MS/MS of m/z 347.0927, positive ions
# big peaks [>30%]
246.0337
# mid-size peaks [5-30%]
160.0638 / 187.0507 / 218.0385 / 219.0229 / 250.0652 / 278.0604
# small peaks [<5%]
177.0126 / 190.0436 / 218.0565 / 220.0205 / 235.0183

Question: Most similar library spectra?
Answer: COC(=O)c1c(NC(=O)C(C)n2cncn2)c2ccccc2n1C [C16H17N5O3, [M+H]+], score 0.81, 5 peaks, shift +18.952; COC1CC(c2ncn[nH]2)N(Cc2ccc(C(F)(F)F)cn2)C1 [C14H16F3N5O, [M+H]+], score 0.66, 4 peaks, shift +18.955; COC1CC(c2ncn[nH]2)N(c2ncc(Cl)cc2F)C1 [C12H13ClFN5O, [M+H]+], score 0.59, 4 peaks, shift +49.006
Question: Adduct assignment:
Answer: [M+H]+
Question: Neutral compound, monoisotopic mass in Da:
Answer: 346.0848
Question: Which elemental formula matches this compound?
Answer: C14H14N6O3S
Question: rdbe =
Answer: 11
Question: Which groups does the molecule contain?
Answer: ester; methoxy; thioether; pyridine; pyrimidine
Question: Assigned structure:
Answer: COC(=O)c1cc(C)nc2nc(SCCn3cncn3)[nH]c(=O)c12
Question: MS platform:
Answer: Bruker timsTOF Pro 2
Question: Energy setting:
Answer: 40 eV
Question: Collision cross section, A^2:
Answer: 174.7
